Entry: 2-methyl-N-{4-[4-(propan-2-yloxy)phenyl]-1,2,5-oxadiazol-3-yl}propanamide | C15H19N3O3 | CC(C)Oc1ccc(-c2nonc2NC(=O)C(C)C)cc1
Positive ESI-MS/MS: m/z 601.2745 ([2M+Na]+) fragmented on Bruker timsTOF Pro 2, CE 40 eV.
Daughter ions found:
[
312.132	100% = C15H19N3NaO3+
135.054	24%
200.069	9%
]
